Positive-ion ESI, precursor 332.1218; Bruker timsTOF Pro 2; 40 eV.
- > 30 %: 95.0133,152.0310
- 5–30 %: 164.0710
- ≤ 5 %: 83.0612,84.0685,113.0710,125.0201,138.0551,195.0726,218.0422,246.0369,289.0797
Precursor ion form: [M+H]+
What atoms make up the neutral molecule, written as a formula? C17H15F2N3O2
Structural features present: amide; tertiary amine; nitrile; benzene ring; piperazine; furan; aryl fluoride
Elucidated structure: C1CN(Cc2cc(C#N)c(F)cc2F)CCN1C(=O)c1ccco1
